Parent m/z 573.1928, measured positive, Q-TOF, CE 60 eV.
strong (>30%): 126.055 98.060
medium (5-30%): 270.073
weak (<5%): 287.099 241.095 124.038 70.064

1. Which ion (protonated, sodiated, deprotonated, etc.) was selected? [2M+H]+
2. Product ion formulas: 270.073 C13H11F3NO2+, 126.055 C6H8NO2+, 98.060 C5H8NO+
3. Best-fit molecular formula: C13H13F3N2O2
4. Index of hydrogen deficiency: 7
5. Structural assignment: O=C1CC(C(=O)Nc2cccc(C(F)(F)F)c2)CCN1
6. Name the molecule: 2-oxo-N-[3-(trifluoromethyl)phenyl]piperidine-4-carboxamide
